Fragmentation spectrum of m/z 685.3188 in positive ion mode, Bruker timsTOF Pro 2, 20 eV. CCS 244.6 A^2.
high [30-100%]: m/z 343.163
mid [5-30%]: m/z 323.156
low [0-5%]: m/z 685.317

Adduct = [2M+H]+
Formula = C17H21F3N2O2
Smiles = CC(C)(CNC(=O)C1CCNC(=O)C1)c1ccc(C(F)(F)F)cc1
Name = N-{2-methyl-2-[4-(trifluoromethyl)phenyl]propyl}-2-oxopiperidine-4-carboxamide
